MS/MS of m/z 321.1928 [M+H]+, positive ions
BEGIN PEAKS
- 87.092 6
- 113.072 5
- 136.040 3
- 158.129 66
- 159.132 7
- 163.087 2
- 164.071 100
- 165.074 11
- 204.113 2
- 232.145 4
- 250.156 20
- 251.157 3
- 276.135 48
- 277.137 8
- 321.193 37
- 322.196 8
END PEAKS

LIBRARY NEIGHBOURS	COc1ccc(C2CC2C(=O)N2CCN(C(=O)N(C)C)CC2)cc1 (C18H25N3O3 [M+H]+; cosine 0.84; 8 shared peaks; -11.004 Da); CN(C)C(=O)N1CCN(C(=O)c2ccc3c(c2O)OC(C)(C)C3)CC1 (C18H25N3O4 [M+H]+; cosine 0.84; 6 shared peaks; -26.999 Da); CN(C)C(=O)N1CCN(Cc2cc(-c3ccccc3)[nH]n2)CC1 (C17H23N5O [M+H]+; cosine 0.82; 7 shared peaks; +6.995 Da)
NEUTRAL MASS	320.1848
FORMULA	C16H24N4O3
RDBE	7
GROUPS	amide; urea; pyridine; pyrrolidine
SMILES	CCNC(=O)N1CCC(NC(=O)Cc2cccc(OCC)n2)C1
INSTRUMENT	Bruker timsTOF Pro 2
COLLISION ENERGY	20 eV
CCS	176.2
